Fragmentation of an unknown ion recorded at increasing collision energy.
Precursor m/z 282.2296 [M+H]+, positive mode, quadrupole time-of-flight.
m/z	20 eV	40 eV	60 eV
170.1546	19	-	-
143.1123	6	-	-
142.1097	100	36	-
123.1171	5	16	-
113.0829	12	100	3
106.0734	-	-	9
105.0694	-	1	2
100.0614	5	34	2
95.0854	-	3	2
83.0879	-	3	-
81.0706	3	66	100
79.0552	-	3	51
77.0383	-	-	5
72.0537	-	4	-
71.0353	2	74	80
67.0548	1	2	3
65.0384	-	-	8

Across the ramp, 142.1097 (C5H12N5+) is the base peak at the low end and 81.0706 (C6H9+) at the high end.
FORMULA	C14H27N5O
SMILES	CCCn1nnnc1CNC(C)(CO)C1CCCCC1
